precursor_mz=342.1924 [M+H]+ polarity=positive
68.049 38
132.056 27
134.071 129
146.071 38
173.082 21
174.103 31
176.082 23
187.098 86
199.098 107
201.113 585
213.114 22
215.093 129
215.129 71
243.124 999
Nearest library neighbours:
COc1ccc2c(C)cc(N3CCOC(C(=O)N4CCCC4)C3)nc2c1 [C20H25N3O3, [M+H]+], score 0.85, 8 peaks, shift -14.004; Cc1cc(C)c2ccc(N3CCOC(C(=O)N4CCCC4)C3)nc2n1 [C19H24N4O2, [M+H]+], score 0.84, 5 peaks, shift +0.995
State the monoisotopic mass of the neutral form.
341.1852
Possible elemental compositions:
C18H23N5O2 (-0.2 ppm), C9H25FN9O2P (-0.5 ppm), C18H31NOS2 (+1.2 ppm), C15H27ClF3N3 (+1.7 ppm); 16 CHNOPSFCl formulas within 5 ppm
Formula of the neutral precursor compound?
C18H23N5O2
Assign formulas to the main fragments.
243.124 C13H15N4O+, 215.129 C12H15N4+, 215.093 C11H11N4O+, 201.113 C11H13N4+, 199.098 C11H11N4+, 187.098 C10H11N4+, 146.071 C8H8N3+, 68.049 C4H6N+
Structure, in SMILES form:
C1C(C(=O)N2CCCC2)OCCN1c1nccn2nc(C3CC3)cc12
Which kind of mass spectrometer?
Orbitrap ID-X
Which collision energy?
NCE 60
